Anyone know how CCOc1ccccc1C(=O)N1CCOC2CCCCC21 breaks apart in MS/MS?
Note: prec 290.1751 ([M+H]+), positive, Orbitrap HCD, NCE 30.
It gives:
121.0280 32
121.0644 480
131.0487 57
149.0593 999
290.1751 31
